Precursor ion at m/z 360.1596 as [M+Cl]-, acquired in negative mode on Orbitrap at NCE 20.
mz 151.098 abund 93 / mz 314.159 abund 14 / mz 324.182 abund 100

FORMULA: C18H23N5O
FRAGMENTS: 324.182 C18H22N5O-; 151.098 C7H11N4-
SMILES: Cc1cc(NC(=O)NC2Cc3ccccc3C2C)c(N(C)C)nn1
